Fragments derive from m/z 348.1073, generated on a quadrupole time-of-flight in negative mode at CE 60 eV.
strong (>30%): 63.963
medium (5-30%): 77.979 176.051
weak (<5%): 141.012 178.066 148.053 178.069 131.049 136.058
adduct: [M-H]-
formula: C18H20FNO3S
fragments: 77.979 CH2O2S-, 63.963 O2S-
smiles: Cc1cccc(CS(=O)(=O)CC(=O)NCc2ccc(C)c(F)c2)c1
